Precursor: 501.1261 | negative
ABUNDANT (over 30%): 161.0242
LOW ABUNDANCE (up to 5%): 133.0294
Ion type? [M+HCOO]-. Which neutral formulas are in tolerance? C14H30Cl2N2O10 (+0.3 ppm), C20H24O12 (+2.5 ppm), C13H27ClF2N4O7S (+4.8 ppm); 164 CHNOPSFCl formulas within 5 ppm. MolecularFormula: C20H24O12. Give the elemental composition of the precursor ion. C21H25O14-. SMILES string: O=c1ccc2ccc(OC3OC(COC4OCC(O)C(O)C4O)C(O)C(O)C3O)cc2o1. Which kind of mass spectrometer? Orbitrap ID-X. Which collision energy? 60% (normalized).
